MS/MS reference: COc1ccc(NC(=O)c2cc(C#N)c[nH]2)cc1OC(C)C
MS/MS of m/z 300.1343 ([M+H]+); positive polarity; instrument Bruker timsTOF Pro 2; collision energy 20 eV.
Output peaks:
258.088 ... 100 C13H12N3O3+
166.051 ... 4 C8H8NO3+
140.071 ... 52 C7H10NO2+
138.055 ... 4 C7H8NO2+
108.045 ... 8 C6H6NO+
93.045 ... 14 C5H5N2+
